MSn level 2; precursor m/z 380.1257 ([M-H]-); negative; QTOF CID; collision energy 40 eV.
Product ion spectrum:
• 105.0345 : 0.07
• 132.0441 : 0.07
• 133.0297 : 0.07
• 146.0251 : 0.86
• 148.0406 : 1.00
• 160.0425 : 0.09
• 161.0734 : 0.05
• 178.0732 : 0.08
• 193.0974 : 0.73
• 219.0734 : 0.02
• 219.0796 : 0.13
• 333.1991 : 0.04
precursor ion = C20H18N3O5-
formula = C20H19N3O5
rdbe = 13
smiles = COc1ccc(C)cc1NC(=O)CNC(=O)CN1C(=O)c2ccccc2C1=O
